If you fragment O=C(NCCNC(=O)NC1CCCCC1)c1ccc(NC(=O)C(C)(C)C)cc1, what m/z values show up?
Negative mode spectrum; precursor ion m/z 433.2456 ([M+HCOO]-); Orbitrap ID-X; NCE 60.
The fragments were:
m/z	Abundance
41.998	9.4
44.998	7.4
85.040	6.0
176.107	66.4
178.097	2.1
215.117	5.8
245.128	24.5
262.154	100.0
